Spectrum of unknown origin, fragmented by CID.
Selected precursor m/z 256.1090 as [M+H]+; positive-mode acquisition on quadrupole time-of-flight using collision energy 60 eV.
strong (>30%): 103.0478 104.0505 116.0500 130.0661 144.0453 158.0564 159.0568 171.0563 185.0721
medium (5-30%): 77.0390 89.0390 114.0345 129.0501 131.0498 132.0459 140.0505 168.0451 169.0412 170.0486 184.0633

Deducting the [M+H]+ adduct from the precursor gives 256.1090 - 1.0073 = 255.1017 Da.
Formula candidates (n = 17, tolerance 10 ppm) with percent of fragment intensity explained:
C6H15ClFN7O +2.6 ppm, 73%
C14H13N3O2 +3.7 ppm, 79%
C7H10FN9O +9.8 ppm, 79%
Candidate C14H13N3O2 preferred (+3.7 ppm, RDBE 10); candidates such as C7H10FN9O achieve the same coverage only with more heteroatom kinds.
Observed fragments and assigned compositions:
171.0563 C10H7N2O+, loss of C4H7NO
170.0486 C10H6N2O+, loss of C4H8NO
169.0412 C10H5N2O+, loss of morpholine (C4H9NO)
77.0390 C6H5+, loss of C8H9N3O2; phenyl
Substructures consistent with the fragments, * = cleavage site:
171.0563 *c1ncnc2c1oc1ccccc12
170.0486 *c1ncnc2c1oc1ccccc12
169.0412 *c1ncnc2c1oc1ccccc12
The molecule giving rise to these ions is c12ccccc1oc1c(N3CCOCC3)ncnc12 (C14H13N3O2).
